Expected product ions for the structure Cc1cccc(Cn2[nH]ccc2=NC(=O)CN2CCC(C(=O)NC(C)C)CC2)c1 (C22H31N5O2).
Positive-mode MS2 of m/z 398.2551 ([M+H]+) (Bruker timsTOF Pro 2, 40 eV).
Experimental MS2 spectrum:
tall (above 30% of base peak): [105.070 [C8H9+]; 183.150 [C10H19N2O+]]
medium (5-30%): [96.081 [C6H10N+]; 124.076 [C7H10NO+]; 126.092 [C7H12NO+]; 140.107 [C8H14NO+]; 181.134 [C10H17N2O+]; 205.109 [C10H13N4O+]; 292.177 [C14H22N5O2+]; 339.181 [C19H23N4O2+]]
short (below 5%): [94.065 [C6H8N+]; 112.076 [C6H10NO+]; 123.092 [C7H11N2+]; 154.123 [C9H16NO+]; 200.118 [C12H14N3+]; 228.138; 311.186 [C18H23N4O+]]
Ion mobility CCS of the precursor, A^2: 197.0
